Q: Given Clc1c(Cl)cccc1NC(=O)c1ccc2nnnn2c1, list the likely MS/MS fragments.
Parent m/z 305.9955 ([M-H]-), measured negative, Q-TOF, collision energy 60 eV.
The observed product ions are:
65.015 115
89.014 254
90.023 25
91.031 957
116.025 999
139.031 47
151.030 125
151.991 278
163.030 123
167.027 46
177.032 109
178.039 62
191.001 22
203.000 28
Collision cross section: 161.5
